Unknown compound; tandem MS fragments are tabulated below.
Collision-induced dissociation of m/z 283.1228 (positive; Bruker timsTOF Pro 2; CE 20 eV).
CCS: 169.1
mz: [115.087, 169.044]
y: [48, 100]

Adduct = [M+H]+
Neutral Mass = 282.1150
Fragments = 169.044 C7H9N2OS+; 115.087 C5H11N2O+
Formula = C12H18N4O2S
Rdbe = 6
Groups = amide, urea, thiazole
Smiles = CCc1nc(NC(=O)N2CC(C)(C(N)=O)C2)sc1C
